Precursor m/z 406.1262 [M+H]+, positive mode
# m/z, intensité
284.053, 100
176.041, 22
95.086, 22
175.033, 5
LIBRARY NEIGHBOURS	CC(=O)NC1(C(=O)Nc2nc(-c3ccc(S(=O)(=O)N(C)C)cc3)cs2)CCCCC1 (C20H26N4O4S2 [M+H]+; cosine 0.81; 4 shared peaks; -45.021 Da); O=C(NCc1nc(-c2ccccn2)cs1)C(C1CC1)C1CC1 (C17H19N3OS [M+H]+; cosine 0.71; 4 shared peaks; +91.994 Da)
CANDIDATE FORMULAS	C19H21ClFN5S (-0.2 ppm), C19H23N3O3S2 (+2.1 ppm), C18H19F4NO5 (-2.5 ppm), C27H16FNO2 (+6.0 ppm); 158 CHNOPSFCl formulas within 10 ppm
FORMULA	C19H23N3O3S2
FRAGMENTS	176.041 C9H8N2S+; 175.033 C9H7N2S+; 95.086 C7H11+
NAME	N-{4-[4-(dimethylsulfamoyl)phenyl]-1,3-thiazol-2-yl}bicyclo[2.2.1]heptane-2-carboxamide
SMILES	n1c(-c2ccc(S(=O)(=O)N(C)C)cc2)csc1NC(=O)C1CC2CCC1C2
INSTRUMENT	Bruker timsTOF Pro 2
COLLISION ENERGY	40 eV
CCS	207.9
